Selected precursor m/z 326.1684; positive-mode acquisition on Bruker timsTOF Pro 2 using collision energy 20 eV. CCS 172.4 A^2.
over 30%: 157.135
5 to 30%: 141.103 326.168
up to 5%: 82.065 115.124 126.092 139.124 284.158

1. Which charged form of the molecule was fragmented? [M+H]+
2. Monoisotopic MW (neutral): 325.1602
3. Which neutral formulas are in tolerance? C9H21F2N9S (+0.8 ppm), C16H21F2N3O2 (+2.9 ppm), C14H29FNO2PS (-9.0 ppm); 30 CHNOPSFCl formulas within 10 ppm
4. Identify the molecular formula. C16H21F2N3O2
5. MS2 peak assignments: 284.158 C14H20F2N3O+; 157.135 C8H17N2O+; 141.103 C7H13N2O+
6. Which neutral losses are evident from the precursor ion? C2H2O (ketene) to 284.158
7. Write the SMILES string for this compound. CC(=O)N1CCC(CN(C)C(=O)NCc2cc(F)ccc2F)C1
